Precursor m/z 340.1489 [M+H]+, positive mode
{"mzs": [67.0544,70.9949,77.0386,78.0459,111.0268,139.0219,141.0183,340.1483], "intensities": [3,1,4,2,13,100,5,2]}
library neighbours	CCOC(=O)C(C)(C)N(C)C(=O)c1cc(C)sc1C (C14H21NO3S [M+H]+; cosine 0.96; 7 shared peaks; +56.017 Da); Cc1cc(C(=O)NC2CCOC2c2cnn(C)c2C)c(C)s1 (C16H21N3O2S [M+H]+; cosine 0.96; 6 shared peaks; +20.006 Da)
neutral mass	339.1405
formula	C19H21N3OS
smiles	Cc1cc(C(=O)N2CCN(Cc3ccc(C#N)cc3)CC2)c(C)s1
instrument	Bruker timsTOF Pro 2
collision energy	20/40/60 eV combined
ccs	191.7
